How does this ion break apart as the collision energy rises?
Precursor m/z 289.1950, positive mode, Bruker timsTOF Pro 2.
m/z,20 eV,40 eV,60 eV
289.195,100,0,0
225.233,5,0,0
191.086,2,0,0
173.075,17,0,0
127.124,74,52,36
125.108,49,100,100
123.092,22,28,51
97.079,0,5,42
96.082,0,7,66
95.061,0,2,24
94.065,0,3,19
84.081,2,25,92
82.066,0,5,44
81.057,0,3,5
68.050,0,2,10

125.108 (C7H13N2+) becomes the base peak at high energy, while 289.195 (C14H29N2O2S+) holds that role at low energy.
ADDUCT	[M+H]+
FORMULA	C14H28N2O2S
NAME	2-(heptane-4-sulfonyl)-octahydropyrrolo[1,2-a]pyrazine
SMILES	CCCC(CCC)S(=O)(=O)N1CCN2CCCC2C1
